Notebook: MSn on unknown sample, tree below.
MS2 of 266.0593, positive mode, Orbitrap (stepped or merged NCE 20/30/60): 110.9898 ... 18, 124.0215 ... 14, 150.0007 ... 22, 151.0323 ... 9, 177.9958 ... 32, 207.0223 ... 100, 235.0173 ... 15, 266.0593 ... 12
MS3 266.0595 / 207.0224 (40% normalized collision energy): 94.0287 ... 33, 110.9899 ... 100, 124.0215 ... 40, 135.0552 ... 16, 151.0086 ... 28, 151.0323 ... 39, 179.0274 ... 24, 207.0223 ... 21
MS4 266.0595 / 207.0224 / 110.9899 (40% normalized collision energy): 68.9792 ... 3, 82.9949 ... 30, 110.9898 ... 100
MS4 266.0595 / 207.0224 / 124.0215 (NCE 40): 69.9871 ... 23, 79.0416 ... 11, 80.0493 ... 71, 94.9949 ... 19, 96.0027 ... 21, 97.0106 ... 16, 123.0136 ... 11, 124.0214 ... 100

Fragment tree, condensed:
C11H12N3O3S+, minus C2H5NO gives C9H7N2O2S+, minus C3HNO2 gives C6H6NS+
{"adduct": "[M+H]+", "formula": "C11H11N3O3S", "smiles": "C(=O)(NCC(=O)NC)c1cnc(-c2ccco2)s1", "name": "2-{[2-(furan-2-yl)-1,3-thiazol-5-yl]formamido}-N-methylacetamide"}
